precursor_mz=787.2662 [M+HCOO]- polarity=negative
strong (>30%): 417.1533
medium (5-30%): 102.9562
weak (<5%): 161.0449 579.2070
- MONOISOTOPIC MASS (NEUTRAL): 742.2684
- Top-ranked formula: C34H46O18
- What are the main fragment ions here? 579.2070 C28H35O13-
- The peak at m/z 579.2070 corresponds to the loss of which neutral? C7H12O7
- To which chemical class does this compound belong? Lignans, neolignans and related compounds / Lignan glycosides
- Natural-product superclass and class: Shikimates and Phenylpropanoids; Lignans
- Does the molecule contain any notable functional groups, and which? alcohol, methoxy, glycoside, benzene ring
- Annotated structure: COc1cc(C2OCC3C(c4cc(OC)c(OC5OC(CO)C(O)C(O)C5O)c(OC)c4)OCC23)cc(OC)c1OC1OC(CO)C(O)C(O)C1O
- Name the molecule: Liriodendrin
- From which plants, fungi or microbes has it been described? Eleutherococcus senticosus, Viscum album, Kalopanax septemlobus, among others
- Instrument: Orbitrap ID-X
- Collision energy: NCE 20%
